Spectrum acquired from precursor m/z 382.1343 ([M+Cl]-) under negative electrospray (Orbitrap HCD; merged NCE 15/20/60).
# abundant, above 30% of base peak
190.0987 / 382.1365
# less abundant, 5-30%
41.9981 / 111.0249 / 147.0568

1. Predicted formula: C18H22FN3O3
2. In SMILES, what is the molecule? O=C(CCOc1ccccc1F)NC1CC(Cn2ccnc2)CC1O
